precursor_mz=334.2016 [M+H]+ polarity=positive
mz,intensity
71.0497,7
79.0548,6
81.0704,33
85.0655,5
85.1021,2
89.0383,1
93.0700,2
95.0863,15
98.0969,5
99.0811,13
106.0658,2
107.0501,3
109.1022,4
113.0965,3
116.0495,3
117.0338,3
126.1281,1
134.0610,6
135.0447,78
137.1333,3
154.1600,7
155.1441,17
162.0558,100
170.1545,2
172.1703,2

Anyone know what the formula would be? C19H27NO4
Mass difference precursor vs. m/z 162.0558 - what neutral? C10H20O2
Inferred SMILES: CC(C)(C)C1OCCCC1CNC(=O)Cc1cccc(C(=O)O)c1
MS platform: Bruker timsTOF Pro 2
Collision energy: 40 eV
CCS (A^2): 180.8
